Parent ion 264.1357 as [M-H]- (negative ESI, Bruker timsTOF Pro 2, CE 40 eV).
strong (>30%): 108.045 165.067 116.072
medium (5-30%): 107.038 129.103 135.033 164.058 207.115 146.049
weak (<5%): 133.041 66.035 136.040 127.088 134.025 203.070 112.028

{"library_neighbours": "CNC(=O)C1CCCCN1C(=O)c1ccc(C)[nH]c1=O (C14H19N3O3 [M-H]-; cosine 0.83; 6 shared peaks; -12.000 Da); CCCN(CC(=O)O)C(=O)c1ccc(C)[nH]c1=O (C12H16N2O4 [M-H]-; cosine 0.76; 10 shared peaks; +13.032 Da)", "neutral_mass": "265.1426", "formula": "C13H19N3O3", "fragments": "165.067 C8H9N2O2-; 135.033 C7H5NO2-; 129.103 C6H13N2O-; 108.045 C6H6NO-; 107.038 C6H5NO-", "smiles": "CCCN(CC(=O)NC)C(=O)c1ccc(C)[nH]c1=O"}
